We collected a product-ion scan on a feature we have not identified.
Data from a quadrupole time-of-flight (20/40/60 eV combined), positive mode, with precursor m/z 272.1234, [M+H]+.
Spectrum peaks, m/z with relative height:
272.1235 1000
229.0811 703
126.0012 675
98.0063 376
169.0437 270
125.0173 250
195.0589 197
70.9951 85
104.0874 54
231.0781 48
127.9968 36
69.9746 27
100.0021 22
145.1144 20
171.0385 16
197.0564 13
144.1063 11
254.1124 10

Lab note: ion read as [M+H]+, so M = 272.1234 - 1.0073 = 271.1161 Da.
10 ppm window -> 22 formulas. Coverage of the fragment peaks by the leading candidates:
C12H18FN3OS +2.4 ppm, 96%
C11H20ClF2NO2 +3.9 ppm, 35%
C10H20F2NO3P +4.6 ppm, 36%
C12H18FN3OS accounts for the largest share of fragment intensity and is selected (+2.4 ppm, RDBE 5).
My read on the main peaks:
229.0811 C10H14FN2OS+, loss of C2H5N
169.0437 C7H9N2OS+, loss of C5H10FN
126.0012 C5H4NOS+, loss of C7H15FN2
125.0173 C5H5N2S+, loss of C7H14FNO
98.0063 C4H4NS+, loss of C8H15FN2O
Thus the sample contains 1-(3-fluoropropyl)-4-(5-methyl-1,2-thiazole-3-carbonyl)piperazine (C12H18FN3OS), drawn as Cc1cc(C(=O)N2CCN(CCCF)CC2)ns1.
